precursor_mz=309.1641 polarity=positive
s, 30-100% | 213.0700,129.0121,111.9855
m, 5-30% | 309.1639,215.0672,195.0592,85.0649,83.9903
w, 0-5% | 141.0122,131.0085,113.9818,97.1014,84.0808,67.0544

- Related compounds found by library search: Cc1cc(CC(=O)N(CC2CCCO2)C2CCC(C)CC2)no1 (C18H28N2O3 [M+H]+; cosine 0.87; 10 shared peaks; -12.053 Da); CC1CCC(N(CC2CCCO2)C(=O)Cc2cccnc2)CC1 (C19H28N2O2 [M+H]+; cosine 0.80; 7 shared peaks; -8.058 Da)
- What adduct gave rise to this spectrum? [M+H]+
- Formula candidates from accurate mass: C9H24N8S2 (+0.9 ppm), C24H20 (+1.0 ppm), C13H22F6O (-2.1 ppm), C16H24N2O2S (+3.2 ppm), C15H26ClFO3 (+4.5 ppm); 27 CHNOPSFCl formulas within 10 ppm
- Formula: C16H24N2O2S
- In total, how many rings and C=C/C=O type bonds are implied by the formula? 6
- 2D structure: s1cnc(C(=O)N(CC2CCCO2)C2CCC(C)CC2)c1
- Instrument: Bruker timsTOF Pro 2
- CE: 20/40/60 eV combined
- CCS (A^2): 172.0
